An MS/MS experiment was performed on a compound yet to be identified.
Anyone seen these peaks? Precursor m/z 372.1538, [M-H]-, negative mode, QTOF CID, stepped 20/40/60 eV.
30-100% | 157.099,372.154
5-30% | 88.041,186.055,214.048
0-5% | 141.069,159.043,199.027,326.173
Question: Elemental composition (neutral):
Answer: C17H22F3N3O3
Question: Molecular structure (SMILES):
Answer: C(F)(F)(F)c1ccc(CNC(=O)N2CCN(C(=O)COC)CC2)c(C)c1
Question: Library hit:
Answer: 4-(2-methoxyacetyl)-N-{[2-methyl-4-(trifluoromethyl)phenyl]methyl}piperazine-1-carboxamide
